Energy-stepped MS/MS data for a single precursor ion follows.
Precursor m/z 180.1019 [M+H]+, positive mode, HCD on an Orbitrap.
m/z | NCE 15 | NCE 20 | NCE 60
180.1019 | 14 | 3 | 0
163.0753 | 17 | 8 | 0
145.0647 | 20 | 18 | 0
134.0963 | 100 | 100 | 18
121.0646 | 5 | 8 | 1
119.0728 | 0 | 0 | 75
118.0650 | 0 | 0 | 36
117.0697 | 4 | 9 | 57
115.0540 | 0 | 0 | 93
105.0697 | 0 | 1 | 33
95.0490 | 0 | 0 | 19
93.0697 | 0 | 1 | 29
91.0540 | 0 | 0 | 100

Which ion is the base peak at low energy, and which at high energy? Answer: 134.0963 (C9H12N+) and 91.0540 (C7H7+), respectively.
{"fragments": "163.0753 C10H11O2+; 145.0647 C10H9O+; 134.0963 C9H12N+; 119.0728 C8H9N+; 118.0650 C8H8N+; 117.0697 C9H9+; 115.0540 C9H7+; 105.0697 C8H9+", "formula": "C10H13NO2", "smiles": "Cc1ccc(CC(N)C(=O)O)cc1"}
